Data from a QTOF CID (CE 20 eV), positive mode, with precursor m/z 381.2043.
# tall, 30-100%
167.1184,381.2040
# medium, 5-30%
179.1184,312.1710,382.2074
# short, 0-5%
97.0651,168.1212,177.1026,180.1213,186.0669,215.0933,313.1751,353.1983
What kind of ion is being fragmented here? [M+H]+. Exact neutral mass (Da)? 380.1961. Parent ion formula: C20H25N6O2+. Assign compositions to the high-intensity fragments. 312.1710 C18H22N3O2+, 186.0669 C10H8N3O+, 179.1184 C10H15N2O+, 167.1184 C9H15N2O+. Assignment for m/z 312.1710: C18H22N3O2+. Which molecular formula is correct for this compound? C20H24N6O2. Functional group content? amide; benzene ring; pyrazole. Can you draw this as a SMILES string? c1(Cn2ccnn2)ccc(C(=O)NCC2CCCOC2c2ccnn2C)cc1.
